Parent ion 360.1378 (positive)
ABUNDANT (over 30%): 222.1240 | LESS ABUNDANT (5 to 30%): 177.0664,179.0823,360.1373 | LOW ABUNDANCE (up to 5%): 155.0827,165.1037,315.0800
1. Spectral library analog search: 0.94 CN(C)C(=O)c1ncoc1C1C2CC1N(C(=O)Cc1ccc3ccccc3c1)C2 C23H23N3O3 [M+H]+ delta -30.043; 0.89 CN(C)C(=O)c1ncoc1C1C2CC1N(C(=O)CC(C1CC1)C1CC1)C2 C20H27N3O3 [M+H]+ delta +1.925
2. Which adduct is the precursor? [M+H]+
3. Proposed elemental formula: C18H21N3O3S
4. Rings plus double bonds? 10
5. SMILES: c1sccc1CCC(=O)N1CC2CC1C2c1ocnc1C(=O)N(C)C
6. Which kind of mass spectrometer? Bruker timsTOF Pro 2
7. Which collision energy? 20 eV
8. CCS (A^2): 176.0
